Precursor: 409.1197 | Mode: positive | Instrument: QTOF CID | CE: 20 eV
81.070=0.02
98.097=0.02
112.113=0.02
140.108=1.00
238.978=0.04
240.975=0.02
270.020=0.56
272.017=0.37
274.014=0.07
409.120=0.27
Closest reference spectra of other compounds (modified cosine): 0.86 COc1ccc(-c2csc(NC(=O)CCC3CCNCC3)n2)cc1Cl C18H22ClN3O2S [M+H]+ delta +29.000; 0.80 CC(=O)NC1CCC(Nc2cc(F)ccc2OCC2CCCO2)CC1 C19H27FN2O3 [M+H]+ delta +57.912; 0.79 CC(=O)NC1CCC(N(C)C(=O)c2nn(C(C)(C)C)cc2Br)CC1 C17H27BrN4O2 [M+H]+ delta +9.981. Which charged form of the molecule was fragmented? [M+H]+. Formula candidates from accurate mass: C12H22Cl2N10S (-0.6 ppm), C19H22Cl2N4O2 (+1.1 ppm), C23H13FN6O (-2.6 ppm), C14H16N8O7 (-4.3 ppm), C13H24Cl2F2N4O4 (-4.5 ppm); 209 CHNOPSFCl formulas within 10 ppm. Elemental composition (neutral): C19H22Cl2N4O2. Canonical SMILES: n1(-c2ccc(Cl)c(Cl)c2)cnc(C(=O)N(C)C2CCC(NC(C)=O)CC2)c1.
